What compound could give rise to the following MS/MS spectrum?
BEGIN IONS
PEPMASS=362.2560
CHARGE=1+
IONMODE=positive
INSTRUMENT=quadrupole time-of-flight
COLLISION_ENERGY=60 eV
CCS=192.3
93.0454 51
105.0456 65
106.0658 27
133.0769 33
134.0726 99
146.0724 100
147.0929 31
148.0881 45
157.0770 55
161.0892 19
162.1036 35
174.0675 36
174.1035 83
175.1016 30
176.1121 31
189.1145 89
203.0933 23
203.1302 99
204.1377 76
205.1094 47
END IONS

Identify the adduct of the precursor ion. [M+H]+. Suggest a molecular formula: C19H31N5O2. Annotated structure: COCC1(C)CN(C(=O)c2nc(C)c(C)c(N3CCC(N(C)C)C3)n2)C1.
